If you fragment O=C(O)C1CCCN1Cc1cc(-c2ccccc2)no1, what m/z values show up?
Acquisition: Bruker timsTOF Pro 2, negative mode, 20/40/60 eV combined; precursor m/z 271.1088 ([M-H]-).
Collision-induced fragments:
(103.0551,10.7); (114.0553,100.0) <C5H8NO2->; (124.0764,81.0); (126.0558,5.2) <C6H8NO2->; (157.0537,6.4) <C10H7NO->; (199.0890,14.6) <C12H11N2O->; (271.1099,5.4) <C15H15N2O3->
CCS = 178.6
